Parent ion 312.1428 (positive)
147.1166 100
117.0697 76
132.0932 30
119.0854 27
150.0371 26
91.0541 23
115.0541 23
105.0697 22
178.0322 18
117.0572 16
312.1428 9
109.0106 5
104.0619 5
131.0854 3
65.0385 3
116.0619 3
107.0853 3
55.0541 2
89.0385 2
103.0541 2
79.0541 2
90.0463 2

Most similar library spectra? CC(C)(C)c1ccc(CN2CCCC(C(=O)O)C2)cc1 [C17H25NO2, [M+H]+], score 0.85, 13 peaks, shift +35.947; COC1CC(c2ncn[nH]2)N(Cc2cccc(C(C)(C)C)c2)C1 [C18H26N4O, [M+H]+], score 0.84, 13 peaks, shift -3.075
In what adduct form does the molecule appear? [M+H]+
Formula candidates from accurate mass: C16H22FNO2S (0.0 ppm), C19H21NOS (+3.7 ppm), C11H17N7O4 (+4.2 ppm); 13 CHNOPSFCl formulas within 5 ppm
Which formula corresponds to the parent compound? C19H21NOS
Product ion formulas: 150.0371 C8H8NS+, 147.1166 C11H15+, 132.0932 C10H12+, 119.0854 C9H11+, 117.0697 C9H9+
Predicted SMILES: c1cc(C(C)(C)C)ccc1CN1C(=O)CSc2ccccc21
Instrument: Orbitrap ID-X, MSn scans merged into one pseudo-MS2
Collision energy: merged NCE 15/20/40/60
